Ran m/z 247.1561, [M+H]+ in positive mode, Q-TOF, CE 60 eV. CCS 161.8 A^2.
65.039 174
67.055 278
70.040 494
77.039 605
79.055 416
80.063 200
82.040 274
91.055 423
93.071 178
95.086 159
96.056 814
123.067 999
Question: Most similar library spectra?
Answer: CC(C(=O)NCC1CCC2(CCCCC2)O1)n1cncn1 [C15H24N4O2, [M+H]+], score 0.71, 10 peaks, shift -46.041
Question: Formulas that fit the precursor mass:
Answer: C13H18N4O (+3.1 ppm), C12H23ClN2O (-4.3 ppm), C12H22O5 (+8.5 ppm); 7 CHNOPSFCl formulas within 10 ppm
Question: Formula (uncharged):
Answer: C13H18N4O
Question: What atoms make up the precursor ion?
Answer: C13H19N4O+
Question: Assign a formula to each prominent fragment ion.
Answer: 123.067 C5H7N4+, 96.056 C4H6N3+, 91.055 C7H7+, 82.040 C3H4N3+, 79.055 C6H7+, 77.039 C6H5+, 70.040 C2H4N3+, 67.055 C5H7+
Question: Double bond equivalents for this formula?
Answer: 7
Question: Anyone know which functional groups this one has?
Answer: amide
Question: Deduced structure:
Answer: O=C(C(C1CC1)C1CC1)N1CCn2ncnc2C1
Question: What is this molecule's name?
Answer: 2,2-dicyclopropyl-1-{5H,6H,7H,8H-[1,2,4]triazolo[1,5-a]pyrazin-7-yl}ethan-1-one
